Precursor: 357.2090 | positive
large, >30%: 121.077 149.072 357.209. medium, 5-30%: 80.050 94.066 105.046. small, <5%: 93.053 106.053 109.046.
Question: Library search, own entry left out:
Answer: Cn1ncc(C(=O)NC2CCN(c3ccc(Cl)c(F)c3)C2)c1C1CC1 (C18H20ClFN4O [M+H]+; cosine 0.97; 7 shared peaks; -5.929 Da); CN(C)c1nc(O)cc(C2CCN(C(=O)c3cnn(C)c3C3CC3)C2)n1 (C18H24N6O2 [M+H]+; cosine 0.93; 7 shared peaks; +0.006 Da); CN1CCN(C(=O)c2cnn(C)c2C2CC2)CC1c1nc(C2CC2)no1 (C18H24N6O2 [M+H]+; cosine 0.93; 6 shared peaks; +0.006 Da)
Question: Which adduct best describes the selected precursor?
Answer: [M+H]+
Question: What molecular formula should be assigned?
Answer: C20H25FN4O
Question: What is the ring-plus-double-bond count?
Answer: 10
Question: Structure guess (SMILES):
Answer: Cn1ncc(C(=O)N2CCCN(Cc3ccc(F)cc3)CC2)c1C1CC1
Question: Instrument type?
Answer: Bruker timsTOF Pro 2
Question: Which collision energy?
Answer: 20/40/60 eV combined
Question: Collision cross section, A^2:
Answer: 183.7
